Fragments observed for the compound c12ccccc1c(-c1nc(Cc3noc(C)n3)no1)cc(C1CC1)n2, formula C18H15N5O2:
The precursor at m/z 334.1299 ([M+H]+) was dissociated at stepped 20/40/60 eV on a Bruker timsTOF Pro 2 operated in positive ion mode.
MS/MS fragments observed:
154.0659	123
167.0729	186
168.0812	415
169.0893	778
195.0927	69
196.0786	93
223.0876	57
334.1308	999
